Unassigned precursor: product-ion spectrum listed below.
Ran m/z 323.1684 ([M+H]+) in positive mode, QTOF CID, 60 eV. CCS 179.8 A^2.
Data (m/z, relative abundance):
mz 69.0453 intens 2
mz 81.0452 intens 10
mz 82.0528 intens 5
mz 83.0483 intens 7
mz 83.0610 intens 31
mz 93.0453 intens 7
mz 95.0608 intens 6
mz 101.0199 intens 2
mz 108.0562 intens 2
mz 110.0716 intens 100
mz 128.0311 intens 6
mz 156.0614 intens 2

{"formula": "C16H20F2N4O", "smiles": "CC(Nc1cnn(C(C)(C)C)c1)C(=O)Nc1ccc(F)cc1F"}
